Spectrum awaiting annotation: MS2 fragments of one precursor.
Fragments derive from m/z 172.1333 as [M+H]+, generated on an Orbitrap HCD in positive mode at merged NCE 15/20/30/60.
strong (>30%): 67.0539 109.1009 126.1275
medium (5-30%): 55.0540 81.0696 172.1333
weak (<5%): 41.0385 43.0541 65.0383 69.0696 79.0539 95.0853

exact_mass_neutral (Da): 171.1259
Parent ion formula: C9H18NO2+
What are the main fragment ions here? 126.1275 C8H16N+; 109.1009 C8H13+; 81.0696 C6H9+; 67.0539 C5H7+; 55.0540 C4H7+
What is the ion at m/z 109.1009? C8H13+
Name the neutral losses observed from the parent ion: CH2O2 (formic acid (or H2O + CO)) to 126.1275
Formula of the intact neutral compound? C9H17NO2
How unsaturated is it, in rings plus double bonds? 2
Functional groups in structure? carboxylic acid, primary amine
What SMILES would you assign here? O=C(O)C(N)C1CCCC(C)C1
